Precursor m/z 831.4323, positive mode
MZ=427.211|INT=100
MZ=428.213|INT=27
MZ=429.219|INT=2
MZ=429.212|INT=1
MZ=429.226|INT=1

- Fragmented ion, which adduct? [2M+Na]+
- Formula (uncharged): C24H28N4O2
- Which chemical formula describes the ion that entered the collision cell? C48H56N8NaO4+
- MS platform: Bruker timsTOF Pro 2
- Energy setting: 40 eV
- CCS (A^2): 286.1
